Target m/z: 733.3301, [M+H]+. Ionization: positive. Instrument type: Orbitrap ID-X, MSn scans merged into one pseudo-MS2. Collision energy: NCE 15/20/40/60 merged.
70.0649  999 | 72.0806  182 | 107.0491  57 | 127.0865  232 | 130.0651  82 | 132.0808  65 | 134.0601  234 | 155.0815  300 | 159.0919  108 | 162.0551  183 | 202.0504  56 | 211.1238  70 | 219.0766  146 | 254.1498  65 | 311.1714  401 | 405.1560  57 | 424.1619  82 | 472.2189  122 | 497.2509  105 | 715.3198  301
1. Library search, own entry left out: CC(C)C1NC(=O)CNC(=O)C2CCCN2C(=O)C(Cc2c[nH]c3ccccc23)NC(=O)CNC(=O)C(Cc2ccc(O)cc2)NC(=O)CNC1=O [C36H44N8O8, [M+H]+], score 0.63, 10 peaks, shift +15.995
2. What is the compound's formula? C36H44N8O9
3. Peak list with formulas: 715.3198 C36H43N8O8+; 159.0919 C10H11N2+; 130.0651 C9H8N+; 72.0806 C4H10N+; 70.0649 C4H8N+
4. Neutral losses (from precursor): H2O (water) to 715.3198
5. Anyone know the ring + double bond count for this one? 19
6. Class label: Amino acids, peptides, and analogues
7. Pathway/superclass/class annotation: Amino acids and Peptides > Oligopeptides > Cyclic peptides
8. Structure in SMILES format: CC(C)C1NC(=O)CNC(=O)C2CCCN2C(=O)C(Cc2c[nH]c3ccccc23)NC(=O)CNC(=O)C(C(O)c2ccc(O)cc2)NC(=O)CNC1=O
9. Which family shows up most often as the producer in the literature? Trichocomaceae
